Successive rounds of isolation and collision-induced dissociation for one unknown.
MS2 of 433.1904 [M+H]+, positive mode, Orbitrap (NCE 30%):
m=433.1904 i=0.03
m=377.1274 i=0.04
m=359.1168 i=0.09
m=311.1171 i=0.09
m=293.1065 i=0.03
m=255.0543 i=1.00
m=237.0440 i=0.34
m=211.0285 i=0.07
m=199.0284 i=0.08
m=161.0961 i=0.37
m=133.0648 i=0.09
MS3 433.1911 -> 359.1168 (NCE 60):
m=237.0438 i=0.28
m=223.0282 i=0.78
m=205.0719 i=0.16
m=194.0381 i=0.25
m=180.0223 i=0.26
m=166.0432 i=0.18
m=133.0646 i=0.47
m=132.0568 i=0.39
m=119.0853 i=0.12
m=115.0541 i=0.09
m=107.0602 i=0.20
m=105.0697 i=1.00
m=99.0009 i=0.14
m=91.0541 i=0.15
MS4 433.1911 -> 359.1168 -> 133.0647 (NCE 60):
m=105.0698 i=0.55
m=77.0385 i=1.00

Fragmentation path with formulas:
C21H29N4O4S+ -(C4H10O)-> C17H19N4O3S+ -(C8H10N4O2S)-> C9H9O+
Q: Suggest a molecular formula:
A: C21H28N4O4S
Q: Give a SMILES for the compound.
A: CCc1ccc(OCC(O)Cn2c(SC(C)CC)nc3c2c(=O)[nH]c(=O)n3C)cc1
